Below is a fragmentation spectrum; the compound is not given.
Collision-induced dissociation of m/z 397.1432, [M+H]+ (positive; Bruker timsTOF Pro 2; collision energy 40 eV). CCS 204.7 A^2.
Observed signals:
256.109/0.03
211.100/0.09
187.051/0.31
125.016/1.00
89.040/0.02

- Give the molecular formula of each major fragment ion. 211.100 C11H16ClN2+; 125.016 C7H6Cl+
- Which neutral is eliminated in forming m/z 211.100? C10H6N2O2
- Fingerprint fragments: 125.016 = chlorobenzyl
- Elemental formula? C21H21ClN4O2
- Ring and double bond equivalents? 13
- Give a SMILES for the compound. c1cccc(-n2cc(O)c(C(=O)N3CCN(Cc4ccc(Cl)cc4)CC3)n2)c1
